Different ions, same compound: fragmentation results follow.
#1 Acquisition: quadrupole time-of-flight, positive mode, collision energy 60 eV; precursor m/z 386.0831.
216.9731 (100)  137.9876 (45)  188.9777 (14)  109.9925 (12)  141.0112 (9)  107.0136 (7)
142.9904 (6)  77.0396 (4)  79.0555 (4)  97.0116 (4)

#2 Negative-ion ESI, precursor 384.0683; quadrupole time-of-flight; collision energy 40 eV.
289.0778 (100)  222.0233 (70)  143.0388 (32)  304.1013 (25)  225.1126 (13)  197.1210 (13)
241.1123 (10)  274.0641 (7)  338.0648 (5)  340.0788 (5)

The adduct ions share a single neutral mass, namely 385.0758 from 386.0831 as [M+H]+; 385.0756 from 384.0683 as [M-H]-.
formula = C17H20ClNO5S
fragments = from the [M+H]+ precursor, 216.9731 C8H6ClO3S+, 188.9777 C7H6ClO2S+, 141.0112 C7H6ClO+, 107.0136 C6H3O2+, 77.0396 C6H5+
smiles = CS(=O)(=O)c1ccc(Cl)c(C(=O)N2C(C(=O)O)CC3CCCCC32)c1
